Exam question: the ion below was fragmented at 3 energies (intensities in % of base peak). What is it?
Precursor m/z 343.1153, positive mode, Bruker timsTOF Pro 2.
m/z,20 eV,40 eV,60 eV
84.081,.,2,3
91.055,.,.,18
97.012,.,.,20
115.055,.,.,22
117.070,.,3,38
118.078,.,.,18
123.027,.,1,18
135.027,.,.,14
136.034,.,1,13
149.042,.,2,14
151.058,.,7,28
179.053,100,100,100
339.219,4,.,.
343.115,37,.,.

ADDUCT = [M+H]+
FRAGMENTS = 179.053 C10H11OS+; 151.058 C9H11S+; 149.042 C9H9S+; 136.034 C8H8S+; 135.027 C8H7S+; 123.027 C7H7S+; 97.012 C5H5S+
FORMULA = C15H22N2O3S2
SMILES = O=S(N)(=O)C1CCN(C(=O)c2csc3c2CCC(C)C3)CC1
